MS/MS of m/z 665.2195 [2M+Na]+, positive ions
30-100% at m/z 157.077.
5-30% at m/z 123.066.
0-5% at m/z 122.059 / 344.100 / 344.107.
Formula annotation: C15H19N3O3S. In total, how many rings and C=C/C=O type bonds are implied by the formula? 8. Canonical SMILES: CC(C(=O)N(C)C)S(=O)(=O)Cc1ccc(-n2cccn2)cc1. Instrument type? Bruker timsTOF Pro 2. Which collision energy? 60 eV. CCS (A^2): 253.9.
